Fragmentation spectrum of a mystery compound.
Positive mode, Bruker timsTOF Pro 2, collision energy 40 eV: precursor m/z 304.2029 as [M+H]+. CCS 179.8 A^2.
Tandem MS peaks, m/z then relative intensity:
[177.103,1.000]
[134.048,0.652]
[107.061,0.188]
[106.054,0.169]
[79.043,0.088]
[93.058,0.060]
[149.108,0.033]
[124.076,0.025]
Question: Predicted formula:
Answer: C17H25N3O2
Question: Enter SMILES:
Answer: CC(C)C(NC(=O)N1CCOCC1C1CC1)c1ccncc1
Question: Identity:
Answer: 3-cyclopropyl-N-[2-methyl-1-(pyridin-4-yl)propyl]morpholine-4-carboxamide
